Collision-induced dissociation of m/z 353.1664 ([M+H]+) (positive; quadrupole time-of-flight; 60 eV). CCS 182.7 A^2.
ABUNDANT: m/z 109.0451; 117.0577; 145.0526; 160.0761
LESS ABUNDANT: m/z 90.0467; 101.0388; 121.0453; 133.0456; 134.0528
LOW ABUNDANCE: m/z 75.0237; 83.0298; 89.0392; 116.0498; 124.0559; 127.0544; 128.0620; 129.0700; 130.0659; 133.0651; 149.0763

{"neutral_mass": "352.1587", "fragments": "160.0761 C10H10NO+, 145.0526 C9H7NO+, 134.0528 C9H7F+, 133.0456 C9H6F+, 121.0453 C8H6F+, 117.0577 C8H7N+, 109.0451 C7H6F+, 101.0388 C8H5+", "formula": "C21H21FN2O2", "groups": "amide, methoxy, benzene ring, indole, aryl fluoride", "name": "N-{[1-(3-fluorophenyl)cyclopropyl]methyl}-2-(5-methoxy-1H-indol-3-yl)acetamide", "smiles": "COc1ccc2[nH]cc(CC(=O)NCC3(c4cccc(F)c4)CC3)c2c1"}
